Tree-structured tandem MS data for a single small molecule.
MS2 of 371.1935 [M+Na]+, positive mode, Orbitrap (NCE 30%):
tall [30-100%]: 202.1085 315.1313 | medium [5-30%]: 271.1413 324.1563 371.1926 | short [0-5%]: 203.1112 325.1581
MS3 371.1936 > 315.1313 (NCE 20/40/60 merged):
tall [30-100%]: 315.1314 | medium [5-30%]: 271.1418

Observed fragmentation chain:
C19H28N2NaO4+ -(C4H8)-> C15H20N2NaO4+
- So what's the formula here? C19H28N2O4
- Report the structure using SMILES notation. CC(C)(C)OC(=O)NC1CCCC(NC(=O)OCc2ccccc2)C1
